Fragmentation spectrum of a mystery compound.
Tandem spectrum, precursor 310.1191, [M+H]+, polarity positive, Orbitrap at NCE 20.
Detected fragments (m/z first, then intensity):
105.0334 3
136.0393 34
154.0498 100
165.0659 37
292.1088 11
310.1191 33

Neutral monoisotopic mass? 309.1113. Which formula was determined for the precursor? C17H16N3O3+. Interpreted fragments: 292.1088 C17H14N3O2+, 165.0659 C8H9N2O2+, 136.0393 C7H6NO2+. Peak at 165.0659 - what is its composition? C8H9N2O2+. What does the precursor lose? H2O (water) to 292.1088. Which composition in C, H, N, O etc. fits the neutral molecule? C17H15N3O3. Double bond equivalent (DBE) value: 12. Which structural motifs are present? amide; benzene ring; pyridine. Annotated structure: Cn1cccc(C(=O)NCc2cc(-c3ccccc3)on2)c1=O.
